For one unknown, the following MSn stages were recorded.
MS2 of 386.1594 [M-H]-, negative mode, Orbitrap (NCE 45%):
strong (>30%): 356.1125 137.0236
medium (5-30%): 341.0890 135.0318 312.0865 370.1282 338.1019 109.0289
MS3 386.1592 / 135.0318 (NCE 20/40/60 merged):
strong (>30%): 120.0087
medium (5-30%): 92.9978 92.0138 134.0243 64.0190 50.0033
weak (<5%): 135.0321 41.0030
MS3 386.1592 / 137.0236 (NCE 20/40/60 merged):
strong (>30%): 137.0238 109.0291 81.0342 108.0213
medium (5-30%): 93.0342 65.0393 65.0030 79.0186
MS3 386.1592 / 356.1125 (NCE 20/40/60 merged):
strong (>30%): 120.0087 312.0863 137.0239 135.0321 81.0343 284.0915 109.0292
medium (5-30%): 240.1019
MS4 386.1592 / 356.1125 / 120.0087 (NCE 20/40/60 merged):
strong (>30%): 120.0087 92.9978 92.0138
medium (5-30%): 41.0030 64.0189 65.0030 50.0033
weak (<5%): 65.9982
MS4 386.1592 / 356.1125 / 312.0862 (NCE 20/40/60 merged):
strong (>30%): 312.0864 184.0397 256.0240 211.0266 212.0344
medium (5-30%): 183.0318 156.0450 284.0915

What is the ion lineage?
C21H24NO6-, minus C14H19O4 gives C7H5NO2-
C21H24NO6-, minus C2H6 gives C19H18NO6-, minus C2H4O gives C17H14NO5-
1. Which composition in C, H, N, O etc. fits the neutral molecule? C21H25NO6
2. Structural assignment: COc1cc(C(=O)Nc2ccc(C(=O)OCC(C)C)cc2)cc(OC)c1OC
3. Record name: Isobutyl 4-(3,4,5-trimethoxybenzamido)benzoate
